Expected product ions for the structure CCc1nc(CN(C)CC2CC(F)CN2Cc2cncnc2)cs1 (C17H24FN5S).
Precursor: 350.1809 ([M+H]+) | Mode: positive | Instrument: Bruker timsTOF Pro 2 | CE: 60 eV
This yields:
Mass: 66.0346,70.9957,80.0503,93.0452,126.0380,194.1095
Intensity: 14.3,8.7,2.2,100.0,10.1,12.4
